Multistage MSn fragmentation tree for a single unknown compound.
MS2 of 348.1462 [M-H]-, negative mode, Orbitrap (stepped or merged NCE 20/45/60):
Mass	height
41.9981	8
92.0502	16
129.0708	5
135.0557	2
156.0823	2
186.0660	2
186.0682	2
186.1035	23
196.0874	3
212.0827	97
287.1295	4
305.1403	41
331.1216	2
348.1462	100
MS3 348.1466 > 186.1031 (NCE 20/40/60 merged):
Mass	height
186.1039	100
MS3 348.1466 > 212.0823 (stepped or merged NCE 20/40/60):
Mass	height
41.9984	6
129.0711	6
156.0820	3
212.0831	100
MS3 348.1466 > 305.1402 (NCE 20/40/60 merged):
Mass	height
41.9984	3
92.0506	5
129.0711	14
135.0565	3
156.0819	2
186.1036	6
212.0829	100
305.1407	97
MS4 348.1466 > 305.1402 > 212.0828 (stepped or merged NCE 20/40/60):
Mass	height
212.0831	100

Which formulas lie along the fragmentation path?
C19H18N5O2- -(C8H6N2O2)-> C11H12N3-
C19H18N5O2- -(C7H8N2O)-> C12H10N3O-
C19H18N5O2- -(CHNO)-> C18H17N4O- -(C6H7N)-> C12H10N3O-
1. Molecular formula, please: C19H19N5O2
2. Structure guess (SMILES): Cc1cc(C)cc(-c2cc(NC(=O)c3ccc(NC(N)=O)cc3)n[nH]2)c1
